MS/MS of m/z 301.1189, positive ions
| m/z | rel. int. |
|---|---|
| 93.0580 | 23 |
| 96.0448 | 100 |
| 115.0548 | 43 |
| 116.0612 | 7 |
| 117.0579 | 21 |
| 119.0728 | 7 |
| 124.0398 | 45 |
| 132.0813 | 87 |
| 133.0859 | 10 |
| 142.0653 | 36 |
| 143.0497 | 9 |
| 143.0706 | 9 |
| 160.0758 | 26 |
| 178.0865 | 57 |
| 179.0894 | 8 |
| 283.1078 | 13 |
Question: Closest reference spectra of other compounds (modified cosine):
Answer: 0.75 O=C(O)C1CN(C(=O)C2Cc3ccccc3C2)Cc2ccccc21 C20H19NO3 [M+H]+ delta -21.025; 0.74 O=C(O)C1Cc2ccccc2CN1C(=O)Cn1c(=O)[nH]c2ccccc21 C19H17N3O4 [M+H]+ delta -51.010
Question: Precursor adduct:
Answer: [M+H]+
Question: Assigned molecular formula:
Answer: C16H16N2O4
Question: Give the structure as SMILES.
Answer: c1cc(C2CC2C(=O)O)ccc1NC(=O)Cc1cc(C)on1
Question: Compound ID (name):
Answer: rac-(1R,2R)-2-{4-[2-(5-methyl-1,2-oxazol-3-yl)acetamido]phenyl}cyclopropane-1-carboxylic acid
Question: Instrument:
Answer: Bruker timsTOF Pro 2
Question: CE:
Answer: 40 eV
Question: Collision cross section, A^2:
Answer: 179.2
